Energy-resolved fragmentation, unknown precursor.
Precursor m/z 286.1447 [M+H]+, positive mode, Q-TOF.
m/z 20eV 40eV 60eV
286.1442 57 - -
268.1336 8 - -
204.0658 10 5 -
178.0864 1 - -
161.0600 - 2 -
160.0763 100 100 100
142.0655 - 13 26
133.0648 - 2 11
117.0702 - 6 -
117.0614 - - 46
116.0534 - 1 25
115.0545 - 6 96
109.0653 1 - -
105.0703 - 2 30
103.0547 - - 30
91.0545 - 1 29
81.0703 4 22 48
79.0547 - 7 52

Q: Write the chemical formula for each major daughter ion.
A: 160.0763 C10H10NO+; 142.0655 C10H8N+; 133.0648 C9H9O+; 115.0545 C9H7+; 105.0703 C8H9+; 103.0547 C8H7+; 91.0545 C7H7+; 81.0703 C6H9+
Q: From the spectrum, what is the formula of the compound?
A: C17H19NO3
Q: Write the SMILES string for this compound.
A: O=C(O)c1cccc2c1CN(C(=O)C1CC=CCC1)CC2
